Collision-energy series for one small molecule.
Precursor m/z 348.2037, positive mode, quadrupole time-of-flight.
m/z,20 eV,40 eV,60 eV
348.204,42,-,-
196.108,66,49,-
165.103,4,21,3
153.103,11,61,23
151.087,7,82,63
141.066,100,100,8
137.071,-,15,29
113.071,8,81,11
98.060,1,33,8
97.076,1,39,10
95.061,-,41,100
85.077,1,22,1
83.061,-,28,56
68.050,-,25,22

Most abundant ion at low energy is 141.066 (C6H9N2O2+); at high energy it is 95.061 (C5H7N2+).
{"adduct": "[M+H]+", "fragments": "196.108 C9H14N3O2+; 165.103 C9H13N2O+; 153.103 C8H13N2O+; 151.087 C8H11N2O+; 141.066 C6H9N2O2+; 137.071 C7H9N2O+; 113.071 C5H9N2O+; 98.060 C5H8NO+", "formula": "C17H25N5O3", "smiles": "CCc1noc(COC2CN(CC3CCOC3c3ccnn3C)C2)n1"}
